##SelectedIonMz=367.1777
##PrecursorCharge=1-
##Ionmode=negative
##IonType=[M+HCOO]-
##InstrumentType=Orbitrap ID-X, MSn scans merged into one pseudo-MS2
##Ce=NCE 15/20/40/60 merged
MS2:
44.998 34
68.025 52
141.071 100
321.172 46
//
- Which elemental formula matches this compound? C19H22N4O
- Product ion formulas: 321.172 C19H21N4O-, 141.071 C11H9-, 68.025 C2H2N3-
- Which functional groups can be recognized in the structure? amide; benzene ring
- Inferred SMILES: CC(C)C(Cn1ccnn1)NC(=O)Cc1cccc2ccccc12
